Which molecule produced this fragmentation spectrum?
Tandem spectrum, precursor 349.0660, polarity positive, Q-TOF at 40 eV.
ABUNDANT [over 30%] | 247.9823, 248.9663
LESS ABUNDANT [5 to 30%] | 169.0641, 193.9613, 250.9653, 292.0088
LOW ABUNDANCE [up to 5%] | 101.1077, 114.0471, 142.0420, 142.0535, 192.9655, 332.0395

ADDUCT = [M+H]+
NEUTRAL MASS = 348.0586
PRECURSOR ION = C15H18BrN4O+
FRAGMENTS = 292.0088 C12H11BrN3O+; 248.9663 C10H6BrN2O+; 247.9823 C10H7BrN3+
FORMULA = C15H17BrN4O
RDBE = 9
GROUPS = amide, secondary amine, benzene ring, piperazine, pyrazole, aryl bromide
SMILES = CC1CN(C(=O)c2[nH]nc(-c3ccccc3)c2Br)CCN1
